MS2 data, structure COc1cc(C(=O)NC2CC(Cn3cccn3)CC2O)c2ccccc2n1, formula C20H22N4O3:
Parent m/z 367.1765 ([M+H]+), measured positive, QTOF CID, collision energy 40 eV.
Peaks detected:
strong (>30%): 130.0656 [C9H8N+] 158.0606 [C10H8NO+] 186.0553 [C11H8NO2+]
medium (5-30%): 69.0455 [C3H5N2+] 77.0394 [C6H5+] 79.0551 [C6H7+] 128.0499 [C9H6N+] 143.0370 203.0822 [C11H11N2O2+]
weak (<5%): 144.0446 [C9H6NO+] 160.0759 [C10H10NO+] 172.0396 [C10H6NO2+]
CCS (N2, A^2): 192.4
